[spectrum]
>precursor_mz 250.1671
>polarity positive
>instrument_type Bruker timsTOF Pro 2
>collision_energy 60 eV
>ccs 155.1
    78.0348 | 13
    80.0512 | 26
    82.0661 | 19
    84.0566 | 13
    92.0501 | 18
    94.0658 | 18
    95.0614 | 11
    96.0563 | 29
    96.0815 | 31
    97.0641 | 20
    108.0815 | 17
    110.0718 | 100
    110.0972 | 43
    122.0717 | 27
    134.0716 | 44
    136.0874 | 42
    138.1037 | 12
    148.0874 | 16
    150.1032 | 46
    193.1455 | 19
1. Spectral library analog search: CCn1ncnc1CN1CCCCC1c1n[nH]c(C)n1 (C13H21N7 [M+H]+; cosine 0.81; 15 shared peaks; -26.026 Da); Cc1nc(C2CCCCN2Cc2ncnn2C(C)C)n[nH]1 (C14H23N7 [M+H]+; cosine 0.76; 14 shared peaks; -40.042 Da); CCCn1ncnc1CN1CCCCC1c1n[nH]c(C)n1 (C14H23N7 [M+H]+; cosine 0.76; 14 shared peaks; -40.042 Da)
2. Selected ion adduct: [M+H]+
3. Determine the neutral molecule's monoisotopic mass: 249.1590
4. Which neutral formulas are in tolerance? C9H20FN5O2 (-1.1 ppm), C10H24N3O2P (-3.2 ppm), C12H19N5O (+3.5 ppm), C11H24ClN3O (-3.9 ppm), C12H27NS2 (+5.3 ppm); 6 CHNOPSFCl formulas within 10 ppm
5. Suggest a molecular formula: C12H19N5O
6. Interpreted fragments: 150.1032 C8H12N3+; 136.0874 C7H10N3+; 134.0716 C7H8N3+; 110.0972 C7H12N+; 110.0718 C5H8N3+
7. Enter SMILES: Cc1nc(C2CCCN(C3CCNC3=O)C2)n[nH]1
